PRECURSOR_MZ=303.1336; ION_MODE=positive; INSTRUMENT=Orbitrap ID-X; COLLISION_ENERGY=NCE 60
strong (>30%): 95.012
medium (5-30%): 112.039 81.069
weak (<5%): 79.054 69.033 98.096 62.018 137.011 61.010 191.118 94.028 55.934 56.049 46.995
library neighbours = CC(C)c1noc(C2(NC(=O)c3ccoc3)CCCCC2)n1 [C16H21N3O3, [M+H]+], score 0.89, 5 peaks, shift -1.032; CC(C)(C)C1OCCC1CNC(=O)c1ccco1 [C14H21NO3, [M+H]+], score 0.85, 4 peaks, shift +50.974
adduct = [M+H]+
neutral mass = 302.1267
formula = C16H18N2O4
fragments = 112.039 C5H6NO2+, 95.012 C5H3O2+, 81.069 C6H9+, 79.054 C6H7+, 69.033 C4H5O+
groups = amide, furan
smiles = O=C(NC1CCCCC1NC(=O)c1ccco1)c1ccco1
